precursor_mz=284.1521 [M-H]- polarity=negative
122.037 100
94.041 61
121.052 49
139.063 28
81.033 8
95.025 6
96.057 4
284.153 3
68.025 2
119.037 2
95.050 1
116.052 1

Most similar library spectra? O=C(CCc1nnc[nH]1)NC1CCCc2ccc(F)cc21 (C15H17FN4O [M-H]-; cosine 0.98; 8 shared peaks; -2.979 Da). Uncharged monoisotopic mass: 285.1590. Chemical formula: C15H19N5O. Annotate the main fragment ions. 122.037 C5H4N3O-, 121.052 C5H5N4-, 94.041 C4H4N3-. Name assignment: N-(2-methyl-1,2,3,4-tetrahydroisoquinolin-4-yl)-3-(4H-1,2,4-triazol-3-yl)propanamide. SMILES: CN1Cc2ccccc2C(NC(=O)CCc2nnc[nH]2)C1. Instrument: Bruker timsTOF Pro 2. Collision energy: 40 eV. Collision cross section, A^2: 169.7.
